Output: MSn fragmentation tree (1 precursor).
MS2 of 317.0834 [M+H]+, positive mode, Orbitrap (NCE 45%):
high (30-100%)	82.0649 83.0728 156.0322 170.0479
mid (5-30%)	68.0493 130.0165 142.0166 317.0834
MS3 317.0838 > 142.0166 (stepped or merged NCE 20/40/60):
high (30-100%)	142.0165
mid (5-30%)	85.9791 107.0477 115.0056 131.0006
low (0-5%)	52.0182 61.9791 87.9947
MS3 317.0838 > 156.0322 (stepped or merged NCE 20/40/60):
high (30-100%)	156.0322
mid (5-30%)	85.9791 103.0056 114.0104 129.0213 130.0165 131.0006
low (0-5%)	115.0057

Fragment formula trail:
C12H18ClN4O2S+ -(C7H13NO2S)-> C5H5ClN3+
C12H18ClN4O2S+ -(C6H11NO2S)-> C6H7ClN3+
1. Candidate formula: C12H17ClN4O2S
2. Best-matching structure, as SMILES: O=S(=O)(C1CC1)N1CCCN(c2ncc(Cl)cn2)CC1
